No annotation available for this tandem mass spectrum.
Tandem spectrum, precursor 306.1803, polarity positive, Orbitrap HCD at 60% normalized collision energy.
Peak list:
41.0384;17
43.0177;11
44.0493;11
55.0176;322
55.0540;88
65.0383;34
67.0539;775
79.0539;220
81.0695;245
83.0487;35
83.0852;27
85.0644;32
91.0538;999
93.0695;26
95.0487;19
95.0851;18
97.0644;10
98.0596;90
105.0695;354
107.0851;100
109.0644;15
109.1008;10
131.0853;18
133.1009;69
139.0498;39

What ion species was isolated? [M+H]+
Formula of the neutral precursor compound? C16H23N3O3
Canonical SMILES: O=C(NCCn1ccc(=O)[nH]c1=O)C1CC1C1CCCCC1
